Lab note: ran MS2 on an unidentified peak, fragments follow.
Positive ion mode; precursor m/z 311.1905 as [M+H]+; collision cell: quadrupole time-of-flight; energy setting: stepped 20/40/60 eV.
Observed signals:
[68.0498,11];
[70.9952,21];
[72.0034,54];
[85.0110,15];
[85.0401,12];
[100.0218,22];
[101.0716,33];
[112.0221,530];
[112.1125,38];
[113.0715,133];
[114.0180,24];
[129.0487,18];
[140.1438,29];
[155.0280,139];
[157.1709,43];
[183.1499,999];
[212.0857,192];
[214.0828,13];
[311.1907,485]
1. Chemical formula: C15H26N4OS
2. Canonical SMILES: Cc1csc(CNC(=O)NCCCN2CCCCC2C)n1
3. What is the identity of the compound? 3-[(4-methyl-1,3-thiazol-2-yl)methyl]-1-[3-(2-methylpiperidin-1-yl)propyl]urea
